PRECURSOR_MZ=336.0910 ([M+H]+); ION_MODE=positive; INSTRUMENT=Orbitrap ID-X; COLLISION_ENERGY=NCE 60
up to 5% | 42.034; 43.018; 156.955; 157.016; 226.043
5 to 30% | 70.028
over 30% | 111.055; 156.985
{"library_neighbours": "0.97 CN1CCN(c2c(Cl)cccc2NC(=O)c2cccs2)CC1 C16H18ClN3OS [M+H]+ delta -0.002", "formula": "C16H15ClFN3O2", "rdbe": "10", "smiles": "Cc1nccc(OC2CCN(C(=O)c3c(F)cccc3Cl)C2)n1"}
